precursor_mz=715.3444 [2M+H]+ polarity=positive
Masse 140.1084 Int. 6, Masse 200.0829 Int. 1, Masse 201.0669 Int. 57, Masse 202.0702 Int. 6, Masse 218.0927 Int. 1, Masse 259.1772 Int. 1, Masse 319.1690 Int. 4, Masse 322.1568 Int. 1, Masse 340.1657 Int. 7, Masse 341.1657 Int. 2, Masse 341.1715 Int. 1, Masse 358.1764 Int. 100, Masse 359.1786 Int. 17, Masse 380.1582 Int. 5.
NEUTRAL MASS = 357.1689
FORMULA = C19H23N3O4
FRAGMENTS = 358.1764 C19H24N3O4+; 340.1657 C19H22N3O3+; 201.0669 C11H9N2O2+; 140.1084 C8H14NO+
SMILES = COc1ccc(-n2ccc(C(=O)N3CCCCC3CCC(=O)O)n2)cc1
NAME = 3-{1-[1-(4-methoxyphenyl)-1H-pyrazole-3-carbonyl]piperidin-2-yl}propanoic acid
INSTRUMENT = Bruker timsTOF Pro 2
COLLISION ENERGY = stepped 20/40/60 eV
CCS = 272.5
